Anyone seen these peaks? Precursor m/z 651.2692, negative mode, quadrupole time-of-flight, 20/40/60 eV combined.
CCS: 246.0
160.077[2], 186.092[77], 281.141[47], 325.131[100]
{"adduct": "[2M-H]-", "formula": "C17H18N4O3", "name": "7-(2,3-dihydro-1H-indene-4-carbonyl)-3-methyl-5H,6H,7H,8H-[1,2,4]triazolo[4,3-a]pyrazine-6-carboxylic acid", "smiles": "Cc1nnc2n1CC(C(=O)O)N(C(=O)c1cccc3c1CCC3)C2"}
